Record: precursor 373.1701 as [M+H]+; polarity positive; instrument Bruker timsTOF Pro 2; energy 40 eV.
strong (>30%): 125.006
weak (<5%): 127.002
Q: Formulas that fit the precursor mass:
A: C19H24N4O2S (+2.2 ppm), C14H22F2N8S (-7.5 ppm), C19H29FO2S2 (+9.5 ppm); 83 CHNOPSFCl formulas within 10 ppm
Q: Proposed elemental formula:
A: C19H24N4O2S
Q: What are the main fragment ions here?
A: 125.006 C6H5OS+
Q: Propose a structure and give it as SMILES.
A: CC(=O)N(Cc1cncnc1)C1CCCN(C(=O)c2ccc(C)s2)CC1
